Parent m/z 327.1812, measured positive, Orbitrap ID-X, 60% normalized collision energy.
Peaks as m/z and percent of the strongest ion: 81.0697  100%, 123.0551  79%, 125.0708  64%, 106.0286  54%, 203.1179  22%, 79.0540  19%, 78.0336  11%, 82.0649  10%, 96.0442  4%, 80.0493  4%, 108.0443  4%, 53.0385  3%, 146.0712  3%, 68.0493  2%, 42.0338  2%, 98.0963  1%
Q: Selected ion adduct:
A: [M+H]+
Q: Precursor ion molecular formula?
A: C18H23N4O2+
Q: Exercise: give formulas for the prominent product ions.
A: 203.1179 C12H15N2O+, 125.0708 C6H9N2O+, 123.0551 C6H7N2O+, 106.0286 C6H4NO+, 81.0697 C6H9+
Q: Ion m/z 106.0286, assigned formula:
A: C6H4NO+
Q: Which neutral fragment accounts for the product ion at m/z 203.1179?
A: C6H8N2O
Q: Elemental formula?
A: C18H22N4O2
Q: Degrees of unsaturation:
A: 10
Q: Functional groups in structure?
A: amide; pyridine; pyrimidine
Q: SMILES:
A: Cc1cc(C)nc(OC2CCC(NC(=O)c3cccnc3)CC2)n1
